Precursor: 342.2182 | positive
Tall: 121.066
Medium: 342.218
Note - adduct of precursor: [M+H]+
Candidate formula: C20H27N3O2
Assign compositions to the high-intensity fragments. 121.066 C8H9O+
Tentative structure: c1cc(CN2CCCN(C(=O)C3(C#N)CCCC3)CC2)ccc1OC
Which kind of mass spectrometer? Bruker timsTOF Pro 2
Energy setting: 20 eV
Collision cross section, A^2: 183.4
